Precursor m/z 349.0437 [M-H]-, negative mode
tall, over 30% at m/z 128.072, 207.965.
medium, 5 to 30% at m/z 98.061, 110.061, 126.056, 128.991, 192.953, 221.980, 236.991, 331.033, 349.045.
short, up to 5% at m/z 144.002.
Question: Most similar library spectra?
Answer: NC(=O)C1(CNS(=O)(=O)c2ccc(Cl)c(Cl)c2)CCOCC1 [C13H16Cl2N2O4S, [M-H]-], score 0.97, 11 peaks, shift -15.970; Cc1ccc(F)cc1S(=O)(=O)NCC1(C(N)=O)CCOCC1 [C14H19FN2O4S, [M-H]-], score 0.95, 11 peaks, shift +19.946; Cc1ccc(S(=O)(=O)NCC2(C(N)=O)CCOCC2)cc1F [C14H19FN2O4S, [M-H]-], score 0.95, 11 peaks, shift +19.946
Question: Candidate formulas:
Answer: C10H11FN4O9 (-0.1 ppm), C13H16ClFN2O4S (+1.8 ppm), C16H15ClF4S (-2.7 ppm); 137 CHNOPSFCl formulas within 10 ppm
Question: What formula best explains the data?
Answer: C13H16ClFN2O4S
Question: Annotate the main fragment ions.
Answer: 207.965 C6H4ClFNO2S-; 192.953 C6H3ClFO2S-; 128.072 C6H10NO2-
Question: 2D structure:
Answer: NC(=O)C1(CNS(=O)(=O)c2ccc(F)c(Cl)c2)CCOCC1
Question: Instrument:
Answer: Bruker timsTOF Pro 2
Question: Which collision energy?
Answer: 40 eV
Question: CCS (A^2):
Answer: 174.7
